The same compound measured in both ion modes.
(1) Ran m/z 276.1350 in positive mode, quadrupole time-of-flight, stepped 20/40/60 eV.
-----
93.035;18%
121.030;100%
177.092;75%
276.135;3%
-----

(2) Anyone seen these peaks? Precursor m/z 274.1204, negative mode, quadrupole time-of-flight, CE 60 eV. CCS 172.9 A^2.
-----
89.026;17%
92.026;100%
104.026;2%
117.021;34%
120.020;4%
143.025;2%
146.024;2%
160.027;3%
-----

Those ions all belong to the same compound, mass 275.1277 from 276.1350 as [M+H]+, 275.1277 from 274.1204 as [M-H]-.
1. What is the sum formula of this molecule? C14H17N3O3
2. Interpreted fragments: from the [M+H]+ precursor, 177.092 C11H13O2+; 121.030 C7H5O2+; 93.035 C6H5O+
3. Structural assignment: Cc1nonc1NC(=O)c1ccc(OCC(C)C)cc1
